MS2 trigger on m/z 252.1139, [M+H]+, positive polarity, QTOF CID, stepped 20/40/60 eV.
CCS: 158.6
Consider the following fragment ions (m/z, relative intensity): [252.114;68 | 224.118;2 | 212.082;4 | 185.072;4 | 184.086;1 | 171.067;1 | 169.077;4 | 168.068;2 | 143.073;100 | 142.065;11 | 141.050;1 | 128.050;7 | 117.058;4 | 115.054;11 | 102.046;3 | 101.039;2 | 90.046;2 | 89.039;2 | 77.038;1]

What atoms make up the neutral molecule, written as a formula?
C15H13N3O
Assigned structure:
Cc1cc(-c2nc(C3CC3)no2)c2ccccc2n1
